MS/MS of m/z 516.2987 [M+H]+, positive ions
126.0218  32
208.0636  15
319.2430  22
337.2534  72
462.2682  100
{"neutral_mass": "515.2917", "candidate_formulas": "C26H45NO7S (-0.5 ppm), C24H39F2N5O5 (-1.0 ppm), C21H46ClN5O5S (+1.2 ppm), C23H43F2NO9 (+1.6 ppm), C27H47ClNO4P (-3.3 ppm); 73 CHNOPSFCl formulas within 5 ppm", "formula": "C26H45NO7S", "np_class": "Terpenoids / Steroids / Cholane steroids", "smiles": "C1CC(C(C)CCC(=O)NCCS(=O)(=O)O)C2(C)C(O)CC3C(C(O)CC4CC(O)CCC43C)C12", "instrument": "Orbitrap ID-X", "collision_energy": "NCE 20%"}
